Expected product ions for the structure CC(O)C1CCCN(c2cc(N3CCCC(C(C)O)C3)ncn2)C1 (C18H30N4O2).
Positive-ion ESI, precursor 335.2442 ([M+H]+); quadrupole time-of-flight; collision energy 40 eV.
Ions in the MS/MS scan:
m/z 249.171;100 "C13H21N4O+" | 335.244;78 "C18H31N4O2+" | 317.234;62 "C18H29N4O+" | 289.203;20 "C16H25N4O+" | 235.155;19 "C12H19N4O+"
CCS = 184.8
